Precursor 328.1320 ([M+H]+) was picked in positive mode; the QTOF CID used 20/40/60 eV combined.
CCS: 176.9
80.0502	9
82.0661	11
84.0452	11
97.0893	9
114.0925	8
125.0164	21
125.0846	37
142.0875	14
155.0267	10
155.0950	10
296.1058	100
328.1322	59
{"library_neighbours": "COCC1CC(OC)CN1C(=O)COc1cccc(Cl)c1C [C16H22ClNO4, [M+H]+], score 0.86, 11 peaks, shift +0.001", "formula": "C16H22ClNO4", "fragments": "296.1058 C15H19ClNO3+, 155.0950 C8H13NO2+, 155.0267 C8H8ClO+, 142.0875 C7H12NO2+, 125.0846 C7H11NO+, 125.0164 C7H6Cl+, 84.0452 C4H6NO+, 82.0661 C5H8N+", "name": "2-(4-chloro-2-methylphenoxy)-1-[(2S,4S)-4-methoxy-2-(methoxymethyl)pyrrolidin-1-yl]ethan-1-one", "smiles": "O(CC(=O)N1CC(OC)CC1COC)c1ccc(Cl)cc1C"}
